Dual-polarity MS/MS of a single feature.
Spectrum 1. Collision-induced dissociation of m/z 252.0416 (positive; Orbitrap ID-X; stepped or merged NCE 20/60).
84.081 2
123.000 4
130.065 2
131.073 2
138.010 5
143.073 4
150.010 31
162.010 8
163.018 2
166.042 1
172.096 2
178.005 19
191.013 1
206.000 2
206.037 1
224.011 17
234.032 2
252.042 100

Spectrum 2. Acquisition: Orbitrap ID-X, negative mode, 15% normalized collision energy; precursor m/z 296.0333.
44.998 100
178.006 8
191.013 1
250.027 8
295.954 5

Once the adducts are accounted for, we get 251.0343 from 252.0416 as [M+H]+; 251.0351 from 296.0333 as [M+HCOO]-.
{"formula": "C12H10ClNO3", "fragments": "from the [M+HCOO]- precursor, 250.027 C12H9ClNO3-; 44.998 CHO2-", "smiles": "CCn1cc(C(=O)O)c(=O)c2cc(Cl)ccc21", "name": "6-chloro-1-ethyl-4-oxo-1,4-dihydroquinoline-3-carboxylic acid"}
